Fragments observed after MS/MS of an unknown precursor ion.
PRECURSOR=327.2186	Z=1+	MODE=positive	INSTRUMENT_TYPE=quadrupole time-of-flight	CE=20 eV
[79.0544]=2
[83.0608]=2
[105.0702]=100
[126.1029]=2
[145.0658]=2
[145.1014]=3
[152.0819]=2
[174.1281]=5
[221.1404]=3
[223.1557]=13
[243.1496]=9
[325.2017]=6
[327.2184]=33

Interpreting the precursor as [M+H]+ gives M = 327.2186 - 1.0073, i.e. 326.2113 Da.
Mass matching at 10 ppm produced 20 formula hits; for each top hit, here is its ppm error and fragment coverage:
C16H27FN4O2 -1.5 ppm, 90%
C19H26N4O +2.0 ppm, 95%
C19H34S2 +3.5 ppm, 81%
C16H30N4OS -8.3 ppm, 89%
C19H26N4O was retained as the molecular formula: +2.0 ppm, RDBE 9, best fragment agreement.
Reading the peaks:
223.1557 C11H19N4O+, loss of C8H8
221.1404 C11H17N4O+, loss of C8H10
174.1281 C12H16N+, loss of C7H11N3O
145.1014 C11H13+, loss of C8H14N4O
105.0702 C8H9+, loss of C11H18N4O
Product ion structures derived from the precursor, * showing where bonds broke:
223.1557 *N(CC(=O)Nc1c(C)nn(C)c1C)C1CC1
221.1404 *N(CC(=O)Nc1c(C)nn(C)c1C)C1CC1
174.1281 *CN(Cc1ccc(C)cc1)C1CC1
105.0702 *Cc1ccc(C)cc1
What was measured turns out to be c1(C)nn(C)c(C)c1NC(=O)CN(Cc1ccc(C)cc1)C1CC1, i.e. C19H26N4O.
